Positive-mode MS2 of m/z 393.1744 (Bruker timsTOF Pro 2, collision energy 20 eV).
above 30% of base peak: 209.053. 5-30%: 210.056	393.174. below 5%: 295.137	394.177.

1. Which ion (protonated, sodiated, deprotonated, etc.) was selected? [M+H]+
2. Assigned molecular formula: C19H22F2N4O3
3. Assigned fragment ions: 209.053 C10H7F2N2O+
4. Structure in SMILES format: Cn1c(C(F)F)nc2cc(C(=O)N3CCN(C(=O)C4CCCO4)CC3)ccc21
5. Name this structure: 2-(difluoromethyl)-1-methyl-5-[4-(oxolane-2-carbonyl)piperazine-1-carbonyl]-1H-1,3-benzodiazole
